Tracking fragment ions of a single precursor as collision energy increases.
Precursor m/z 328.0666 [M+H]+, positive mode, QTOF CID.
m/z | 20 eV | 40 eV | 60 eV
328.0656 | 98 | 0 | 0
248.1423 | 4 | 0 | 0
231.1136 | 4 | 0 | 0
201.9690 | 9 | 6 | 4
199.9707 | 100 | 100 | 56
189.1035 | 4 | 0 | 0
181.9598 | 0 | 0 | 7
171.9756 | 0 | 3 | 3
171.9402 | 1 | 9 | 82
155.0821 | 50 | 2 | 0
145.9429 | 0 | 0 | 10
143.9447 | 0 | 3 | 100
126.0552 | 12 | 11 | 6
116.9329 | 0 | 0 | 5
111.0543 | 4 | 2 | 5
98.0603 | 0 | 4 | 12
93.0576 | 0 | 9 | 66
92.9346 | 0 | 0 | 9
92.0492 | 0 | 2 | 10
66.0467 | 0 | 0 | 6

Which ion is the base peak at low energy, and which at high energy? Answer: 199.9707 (C7H7BrNO+) and 143.9447 (C4H3BrN+), respectively.
1. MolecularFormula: C13H18BrN3O2
2. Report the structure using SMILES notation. CCn1cc(Br)cc1C(=O)N1CCOC2CNCC21
